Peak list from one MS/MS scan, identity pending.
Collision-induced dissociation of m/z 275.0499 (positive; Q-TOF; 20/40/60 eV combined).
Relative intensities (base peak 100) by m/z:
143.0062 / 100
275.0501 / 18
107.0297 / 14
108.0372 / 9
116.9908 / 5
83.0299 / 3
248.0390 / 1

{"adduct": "[M+H]+", "precursor_ion": "C13H9ClFN4+", "fragments": "143.0062 C7H5ClF+; 108.0372 C7H5F+; 107.0297 C7H4F+", "formula": "C13H8ClFN4", "smiles": "N#Cc1cnn2ccn(Cc3cc(F)ccc3Cl)c12", "name": "1-[(2-chloro-5-fluorophenyl)methyl]-1H-pyrazolo[1,5-a]imidazole-7-carbonitrile"}
